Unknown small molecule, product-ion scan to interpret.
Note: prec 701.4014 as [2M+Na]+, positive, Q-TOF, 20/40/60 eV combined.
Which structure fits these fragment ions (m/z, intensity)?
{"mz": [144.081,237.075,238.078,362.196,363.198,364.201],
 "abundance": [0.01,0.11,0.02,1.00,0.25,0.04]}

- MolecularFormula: C19H25N5O
- Give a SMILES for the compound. CC(NC(=O)N(CC1CC1)CC1CC1)c1cn(-c2ccccc2)nn1
